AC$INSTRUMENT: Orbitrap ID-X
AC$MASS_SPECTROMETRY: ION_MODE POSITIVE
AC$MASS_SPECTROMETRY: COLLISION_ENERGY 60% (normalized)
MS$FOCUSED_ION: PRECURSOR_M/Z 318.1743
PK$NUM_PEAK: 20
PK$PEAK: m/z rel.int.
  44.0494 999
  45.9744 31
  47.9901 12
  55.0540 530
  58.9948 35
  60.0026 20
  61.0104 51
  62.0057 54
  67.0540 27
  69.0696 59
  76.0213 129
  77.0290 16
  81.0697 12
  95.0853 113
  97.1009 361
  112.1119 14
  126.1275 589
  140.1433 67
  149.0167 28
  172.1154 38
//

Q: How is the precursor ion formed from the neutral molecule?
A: [M+H]+
Q: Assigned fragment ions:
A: 126.1275 C8H16N+; 97.1009 C7H13+; 76.0213 C2H6NS+; 55.0540 C4H7+; 44.0494 C2H6N+
Q: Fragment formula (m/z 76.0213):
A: C2H6NS+
Q: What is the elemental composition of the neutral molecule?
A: C16H23N5S
Q: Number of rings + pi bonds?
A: 8
Q: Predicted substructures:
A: secondary amine, thioether, benzene ring
Q: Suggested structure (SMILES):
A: c1ccc(-n2nnnc2SCCNCC2CCCCC2)cc1
